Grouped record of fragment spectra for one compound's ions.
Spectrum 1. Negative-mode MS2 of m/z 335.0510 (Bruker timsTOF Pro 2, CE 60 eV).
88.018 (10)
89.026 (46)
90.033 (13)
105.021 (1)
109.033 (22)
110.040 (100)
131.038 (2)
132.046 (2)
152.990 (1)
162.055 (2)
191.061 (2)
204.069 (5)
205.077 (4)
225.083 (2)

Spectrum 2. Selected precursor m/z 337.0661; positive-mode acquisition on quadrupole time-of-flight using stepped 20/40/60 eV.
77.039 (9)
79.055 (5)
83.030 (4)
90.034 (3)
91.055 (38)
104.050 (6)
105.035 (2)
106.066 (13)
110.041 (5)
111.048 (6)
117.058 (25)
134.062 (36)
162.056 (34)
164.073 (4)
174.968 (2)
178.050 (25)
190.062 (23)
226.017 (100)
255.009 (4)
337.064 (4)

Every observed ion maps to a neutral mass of 336.0583 from 335.0510 as [M-H]-, 336.0588 from 337.0661 as [M+H]+.
formula	C15H13FN2O4S
fragments	from the [M-H]- precursor, 110.040 C6H5FN-, 90.033 C6H4N-, 88.018 C6H2N-
smiles	O=C1OCCN1c1ccc(S(=O)(=O)Nc2ccccc2F)cc1
